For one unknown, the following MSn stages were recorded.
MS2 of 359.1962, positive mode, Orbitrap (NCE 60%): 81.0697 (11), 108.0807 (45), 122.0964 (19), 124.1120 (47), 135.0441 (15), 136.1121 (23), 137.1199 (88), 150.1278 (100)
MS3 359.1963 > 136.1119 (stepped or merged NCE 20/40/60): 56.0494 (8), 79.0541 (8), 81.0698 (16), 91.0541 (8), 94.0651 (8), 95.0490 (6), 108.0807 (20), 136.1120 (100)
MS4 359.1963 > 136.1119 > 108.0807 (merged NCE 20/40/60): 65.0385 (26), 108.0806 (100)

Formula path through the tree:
C20H27N2O4+ -(C11H13NO4)-> C9H14N+ -(C2H4)-> C7H10N+
adduct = [M+H]+
formula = C20H26N2O4
smiles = C1Oc2ccc(OC(C)C(=O)N3CC(N4CC5CCCC5C4)C3)cc2O1
